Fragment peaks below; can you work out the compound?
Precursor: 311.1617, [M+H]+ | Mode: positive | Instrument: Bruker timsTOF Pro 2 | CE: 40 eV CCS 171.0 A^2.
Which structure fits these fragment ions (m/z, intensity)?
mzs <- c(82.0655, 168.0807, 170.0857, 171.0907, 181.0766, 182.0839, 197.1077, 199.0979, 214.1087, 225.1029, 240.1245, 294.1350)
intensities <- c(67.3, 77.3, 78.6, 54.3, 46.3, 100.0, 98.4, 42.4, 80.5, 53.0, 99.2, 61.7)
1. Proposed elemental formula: C16H18N6O
2. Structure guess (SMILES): Cc1nnc2c3ccccc3c(N(C)C3CC(C(N)=O)C3)nn12
